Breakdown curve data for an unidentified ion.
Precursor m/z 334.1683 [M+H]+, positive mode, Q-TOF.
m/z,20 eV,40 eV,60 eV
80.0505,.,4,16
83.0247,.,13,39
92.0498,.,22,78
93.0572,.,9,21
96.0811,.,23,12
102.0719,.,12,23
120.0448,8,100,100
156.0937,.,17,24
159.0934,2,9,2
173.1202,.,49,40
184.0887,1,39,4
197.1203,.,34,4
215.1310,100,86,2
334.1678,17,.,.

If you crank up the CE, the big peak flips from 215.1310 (C9H16FN4O+) to 120.0448 (C7H6NO+).
What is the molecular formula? C16H20FN5O2
What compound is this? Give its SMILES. Cc1nnc(N2CC(F)CC2CN(C)C(=O)Cc2cccnc2)o1
